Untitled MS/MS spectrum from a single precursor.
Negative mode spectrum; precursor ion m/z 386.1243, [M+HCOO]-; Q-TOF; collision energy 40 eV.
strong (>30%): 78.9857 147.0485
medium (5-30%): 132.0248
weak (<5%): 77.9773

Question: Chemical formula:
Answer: C14H22F3NO3S
Question: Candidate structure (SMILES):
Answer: CS(=O)(=O)CC1(CC(=O)NC2CCC(C(F)(F)F)CC2)CC1
